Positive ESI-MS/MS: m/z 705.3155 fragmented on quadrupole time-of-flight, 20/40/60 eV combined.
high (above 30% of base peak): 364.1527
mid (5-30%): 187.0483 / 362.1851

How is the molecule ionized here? [2M+Na]+. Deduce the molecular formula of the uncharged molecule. C20H23NO4. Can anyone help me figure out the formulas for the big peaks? 364.1527 C20H23NNaO4+.
